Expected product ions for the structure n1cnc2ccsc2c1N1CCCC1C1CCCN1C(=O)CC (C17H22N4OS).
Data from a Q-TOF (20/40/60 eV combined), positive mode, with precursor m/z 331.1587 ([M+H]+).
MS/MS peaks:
79.054	0.11
107.086	0.07
124.113	0.15
135.002	0.11
152.028	0.11
164.028	0.47
331.159	1.00
Ion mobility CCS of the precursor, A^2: 172.0
